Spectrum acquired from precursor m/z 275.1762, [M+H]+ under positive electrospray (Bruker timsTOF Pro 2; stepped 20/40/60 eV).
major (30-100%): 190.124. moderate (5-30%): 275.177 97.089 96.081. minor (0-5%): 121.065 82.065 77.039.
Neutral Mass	274.1681
Precursor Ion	C16H23N2O2+
Fragments	190.124 C12H16NO+; 97.089 C6H11N+; 96.081 C6H10N+
Diagnostic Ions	77.039 = phenyl
Formula	C16H22N2O2
Rdbe	7
Groups	amide; tertiary amine; benzene ring; pyrrolidine
Smiles	O=C(NC1CC1)C1CCCN1CCOc1ccccc1
